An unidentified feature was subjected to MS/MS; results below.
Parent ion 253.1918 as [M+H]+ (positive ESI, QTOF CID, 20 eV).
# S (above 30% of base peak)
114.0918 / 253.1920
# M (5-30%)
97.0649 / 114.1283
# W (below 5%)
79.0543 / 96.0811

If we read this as [M+H]+, the neutral should be 253.1918 - 1.0073 = 252.1845 Da.
5 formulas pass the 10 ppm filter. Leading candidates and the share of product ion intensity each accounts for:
C7H24N8S +0.2 ppm, 88%
C14H24N2O2 +3.0 ppm, 100%
C9H25ClN6 +6.3 ppm, 10%
C7H21FN8O +9.1 ppm, 88%
In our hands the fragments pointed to C14H24N2O2: +3.0 ppm, RDBE 4.
My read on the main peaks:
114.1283 C7H16N+, loss of C7H9NO2
114.0918 C6H12NO+, loss of C8H13NO
97.0649 C6H9O+, loss of C8H16N2O
96.0811 C6H10N+, loss of C8H15NO2
79.0543 C6H7+, loss of C8H18N2O2
The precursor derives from 1-{7-oxabicyclo[2.2.1]heptan-2-yl}-3-[(1-propylcyclopropyl)methyl]urea (C14H24N2O2), SMILES C(=O)(NCC1(CCC)CC1)NC1CC2CCC1O2.
